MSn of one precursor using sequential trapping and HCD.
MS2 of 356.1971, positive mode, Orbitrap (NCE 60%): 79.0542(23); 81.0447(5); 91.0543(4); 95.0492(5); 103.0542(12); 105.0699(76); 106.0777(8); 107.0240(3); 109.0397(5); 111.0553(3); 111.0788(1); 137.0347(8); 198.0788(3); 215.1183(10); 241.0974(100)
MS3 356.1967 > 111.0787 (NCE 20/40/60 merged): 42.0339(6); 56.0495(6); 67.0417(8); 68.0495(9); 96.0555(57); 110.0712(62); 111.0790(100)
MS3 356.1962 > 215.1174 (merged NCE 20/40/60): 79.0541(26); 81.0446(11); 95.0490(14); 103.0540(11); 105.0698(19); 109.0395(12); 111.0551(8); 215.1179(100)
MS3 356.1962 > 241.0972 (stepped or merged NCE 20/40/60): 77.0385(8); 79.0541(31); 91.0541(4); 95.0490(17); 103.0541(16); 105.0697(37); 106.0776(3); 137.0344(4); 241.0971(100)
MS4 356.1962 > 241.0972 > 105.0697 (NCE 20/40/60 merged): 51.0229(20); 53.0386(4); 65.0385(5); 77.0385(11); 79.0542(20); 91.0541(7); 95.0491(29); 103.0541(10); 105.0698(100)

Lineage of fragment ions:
C20H26N3O3+ -(C7H11NO2)-> C13H15N2O+
C20H26N3O3+ -(C6H13NO)-> C14H13N2O2+ -(C6H4N2O2)-> C8H9+
Ionized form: [M+H]+
Molecular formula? C20H25N3O3
In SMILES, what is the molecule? Cc1cccc(Oc2ccc(NC(=O)NC3(C)CCOCC3)cn2)c1C
